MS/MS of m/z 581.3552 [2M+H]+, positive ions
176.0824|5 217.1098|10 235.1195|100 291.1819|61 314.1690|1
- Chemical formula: C15H22N4O2
- What's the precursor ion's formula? C30H45N8O4+
- Major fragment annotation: 291.1819 C15H23N4O2+, 235.1195 C11H15N4O2+, 217.1098 C11H13N4O+
- Which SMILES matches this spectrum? CN(C(=O)c1cc(N2CCNC(=O)C2)ccn1)C(C)(C)C
- Instrument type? Bruker timsTOF Pro 2
- Energy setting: stepped 20/40/60 eV
- CCS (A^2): 236.2
